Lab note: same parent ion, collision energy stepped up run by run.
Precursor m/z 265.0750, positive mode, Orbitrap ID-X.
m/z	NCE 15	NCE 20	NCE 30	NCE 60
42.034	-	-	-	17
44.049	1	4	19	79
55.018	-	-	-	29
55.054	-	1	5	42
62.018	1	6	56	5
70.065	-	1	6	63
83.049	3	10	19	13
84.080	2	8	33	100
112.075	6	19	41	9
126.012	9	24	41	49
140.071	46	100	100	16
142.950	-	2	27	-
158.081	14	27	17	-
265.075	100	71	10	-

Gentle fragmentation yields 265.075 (C11H13N4O2S+) as the main ion, while stronger fragmentation makes 84.080 (C5H10N+) the main ion.
{"adduct": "[M+H]+", "formula": "C11H12N4O2S", "smiles": "CN1CCCC(c2nc(-c3ccsn3)no2)C1=O"}
